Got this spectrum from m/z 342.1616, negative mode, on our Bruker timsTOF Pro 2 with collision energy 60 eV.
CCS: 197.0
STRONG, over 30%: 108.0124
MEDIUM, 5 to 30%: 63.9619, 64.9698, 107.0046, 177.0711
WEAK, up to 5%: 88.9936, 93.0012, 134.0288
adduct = [M-H]-
formula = C14H25N5O3S
precursor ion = C14H24N5O3S-
fragments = 108.0124 C2H6NO2S-; 64.9698 HO2S-; 63.9619 O2S-
smiles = c1c(NC(=O)N2CCC(S(=O)(=O)NCC)C2)cnn1C(C)(C)C
name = N-(1-tert-butyl-1H-pyrazol-4-yl)-3-(ethylsulfamoyl)pyrrolidine-1-carboxamide
